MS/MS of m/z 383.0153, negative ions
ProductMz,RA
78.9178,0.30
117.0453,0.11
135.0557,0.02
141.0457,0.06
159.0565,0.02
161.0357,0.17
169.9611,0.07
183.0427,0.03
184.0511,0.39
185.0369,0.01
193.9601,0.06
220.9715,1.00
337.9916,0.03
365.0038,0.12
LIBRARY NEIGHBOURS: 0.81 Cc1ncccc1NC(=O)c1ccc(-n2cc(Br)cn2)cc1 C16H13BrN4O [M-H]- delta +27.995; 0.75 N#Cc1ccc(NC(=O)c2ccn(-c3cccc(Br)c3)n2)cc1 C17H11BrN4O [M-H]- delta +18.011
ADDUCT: [M-H]-
FORMULA: C17H13BrN4O2
FRAGMENTS: 220.9715 C9H6BrN2-, 184.0511 C10H6N3O-, 78.9178 Br-
GROUPS: amide; benzene ring; pyrazole; aryl bromide
SMILES: NC(=O)c1ccccc1NC(=O)c1cnn(-c2cccc(Br)c2)c1
INSTRUMENT: Bruker timsTOF Pro 2
COLLISION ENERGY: 40 eV
CCS: 196.8
